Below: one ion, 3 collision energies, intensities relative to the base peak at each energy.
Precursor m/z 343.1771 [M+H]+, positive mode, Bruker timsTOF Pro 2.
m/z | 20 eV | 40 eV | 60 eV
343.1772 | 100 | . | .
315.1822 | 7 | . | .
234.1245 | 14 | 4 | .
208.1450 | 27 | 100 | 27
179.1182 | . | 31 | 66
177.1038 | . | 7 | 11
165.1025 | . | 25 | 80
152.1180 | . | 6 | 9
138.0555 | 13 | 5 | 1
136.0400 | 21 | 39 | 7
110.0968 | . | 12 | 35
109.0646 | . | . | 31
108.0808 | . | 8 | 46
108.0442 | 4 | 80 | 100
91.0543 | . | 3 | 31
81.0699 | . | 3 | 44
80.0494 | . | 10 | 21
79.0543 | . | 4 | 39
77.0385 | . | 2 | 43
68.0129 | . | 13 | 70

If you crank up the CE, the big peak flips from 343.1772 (C18H23N4O3+) to 108.0442 (C6H6NO+).
Label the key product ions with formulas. 234.1245 C12H16N3O2+; 208.1450 C11H18N3O+; 179.1182 C10H15N2O+; 177.1038 C10H13N2O+; 165.1025 C9H13N2O+; 138.0555 C7H8NO2+; 136.0400 C7H6NO2+; 110.0968 C7H12N+. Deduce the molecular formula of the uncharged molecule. C18H22N4O3. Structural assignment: CCc1nnc(C23CCCC2CN(C(=O)c2conc2C2CC2)C3)o1.
